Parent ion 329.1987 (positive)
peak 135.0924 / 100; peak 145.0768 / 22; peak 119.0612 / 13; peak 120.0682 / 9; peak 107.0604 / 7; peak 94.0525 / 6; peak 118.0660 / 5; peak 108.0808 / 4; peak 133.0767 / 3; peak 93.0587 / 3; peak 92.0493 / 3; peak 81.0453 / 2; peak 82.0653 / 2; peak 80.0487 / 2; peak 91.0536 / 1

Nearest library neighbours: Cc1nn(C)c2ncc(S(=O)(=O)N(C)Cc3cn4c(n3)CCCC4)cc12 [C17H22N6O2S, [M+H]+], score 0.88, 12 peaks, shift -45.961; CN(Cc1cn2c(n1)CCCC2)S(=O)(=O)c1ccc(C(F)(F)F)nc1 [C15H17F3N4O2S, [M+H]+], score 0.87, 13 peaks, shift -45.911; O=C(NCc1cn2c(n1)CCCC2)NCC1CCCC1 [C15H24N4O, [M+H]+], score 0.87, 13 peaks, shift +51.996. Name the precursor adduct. [M+H]+. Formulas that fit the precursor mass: C18H24N4O2 (+4.6 ppm), C13H22F2N8 (-6.5 ppm), C13H25ClN8 (+7.2 ppm), C10H23F3N8O (-10.0 ppm); 28 CHNOPSFCl formulas within 10 ppm. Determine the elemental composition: C18H24N4O2. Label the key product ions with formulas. 145.0768 C9H9N2+, 135.0924 C8H11N2+, 120.0682 C7H8N2+, 119.0612 C7H7N2+, 118.0660 C8H8N+, 108.0808 C7H10N+, 107.0604 C6H7N2+, 94.0525 C5H6N2+. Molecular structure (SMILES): c1ccc(OCCC)cc1NC(=O)NCc1cn2c(n1)CCCC2. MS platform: Bruker timsTOF Pro 2. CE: 60 eV. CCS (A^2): 191.6.
